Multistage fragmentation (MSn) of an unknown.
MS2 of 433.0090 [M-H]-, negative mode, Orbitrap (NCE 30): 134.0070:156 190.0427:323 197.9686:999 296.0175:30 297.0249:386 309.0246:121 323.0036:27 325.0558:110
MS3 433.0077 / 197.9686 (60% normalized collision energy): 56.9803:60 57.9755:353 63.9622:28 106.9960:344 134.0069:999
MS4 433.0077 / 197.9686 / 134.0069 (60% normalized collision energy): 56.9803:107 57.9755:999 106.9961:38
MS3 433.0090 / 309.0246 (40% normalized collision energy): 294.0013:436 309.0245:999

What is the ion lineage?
C19H14ClN2O4S2-, minus C12H10ClNO2 gives C7H4NO2S2-, minus O2S gives C7H4NS-
Empirical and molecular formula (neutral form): C19H15ClN2O4S2. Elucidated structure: O=C(O)CCCc1cc2cc(Cl)ccc2n1S(=O)(=O)c1ccc2ncsc2c1. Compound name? Lanifibranor.
